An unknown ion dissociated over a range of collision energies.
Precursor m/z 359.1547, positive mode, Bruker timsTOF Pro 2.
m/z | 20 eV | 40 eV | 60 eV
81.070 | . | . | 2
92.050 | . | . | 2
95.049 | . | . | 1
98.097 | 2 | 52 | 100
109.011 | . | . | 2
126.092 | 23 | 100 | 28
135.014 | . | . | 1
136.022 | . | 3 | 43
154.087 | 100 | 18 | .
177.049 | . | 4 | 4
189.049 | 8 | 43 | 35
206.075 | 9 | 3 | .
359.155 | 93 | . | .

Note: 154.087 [C8H12NO2+] is the top peak at low CE, replaced by 98.097 [C6H12N+] once the energy is high.
- PRECURSOR_TYPE: [M+H]+
- Fragment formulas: 189.049 C10H9N2S+; 154.087 C8H12NO2+; 126.092 C7H12NO+; 98.097 C6H12N+
- Elemental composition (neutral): C18H22N4O2S
- Translate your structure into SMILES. O=C(CN1CCCCCC1=O)NCCc1nc(-c2ccccn2)cs1
